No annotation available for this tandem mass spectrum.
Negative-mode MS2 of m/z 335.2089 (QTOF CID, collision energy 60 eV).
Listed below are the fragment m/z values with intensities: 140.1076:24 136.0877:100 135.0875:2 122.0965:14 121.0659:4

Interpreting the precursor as [M+HCOO]- gives M = 335.2089 - 44.9982, i.e. 290.2107 Da.
My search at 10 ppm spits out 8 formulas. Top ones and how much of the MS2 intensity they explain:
C16H26N4O +0.1 ppm, 100%
C9H23FN10 +5.4 ppm, 100%
C14H31N2O2P -5.6 ppm, 96%
In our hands C16H26N4O and C9H23FN10 covered the product ions equally; we went with C16H26N4O (+0.1 ppm, RDBE 6).
Candidate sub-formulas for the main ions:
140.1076 C8H14NO-, loss of C9H13N3O2
136.0877 C7H10N3-, loss of C10H17NO3
122.0965 C8H12N-, loss of C9H15N3O3
121.0659 C8H9O-, loss of C9H18N4O2
Bond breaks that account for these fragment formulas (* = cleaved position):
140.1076 *CC(=O)NC1CCCCC1
136.0877 *Nc1cc(CC)nc(C)n1
Best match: CCc1cc(NCCC(=O)NC2CCCCC2)nc(C)n1 [C16H26N4O]
